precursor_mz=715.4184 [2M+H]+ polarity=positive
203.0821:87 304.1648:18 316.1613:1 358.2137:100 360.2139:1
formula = C20H27N3O3
rdbe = 9
smiles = CN1CCC(=O)Nc2cc(C(=O)N3CCCC(OCC4CC4)C3)ccc21
instrument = Bruker timsTOF Pro 2
collision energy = 40 eV
ccs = 261.2
